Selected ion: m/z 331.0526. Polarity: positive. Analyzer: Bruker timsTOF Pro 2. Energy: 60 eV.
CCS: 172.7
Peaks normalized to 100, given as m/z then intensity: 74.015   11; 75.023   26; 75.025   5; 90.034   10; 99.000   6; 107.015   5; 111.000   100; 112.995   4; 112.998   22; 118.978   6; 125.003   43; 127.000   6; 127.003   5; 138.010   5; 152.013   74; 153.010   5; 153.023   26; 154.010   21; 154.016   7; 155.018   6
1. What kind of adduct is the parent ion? [M+H]+
2. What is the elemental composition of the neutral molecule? C13H15ClN2O4S
3. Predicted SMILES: CC(c1nc(-c2ccc(Cl)cc2)no1)S(=O)(=O)CCCO
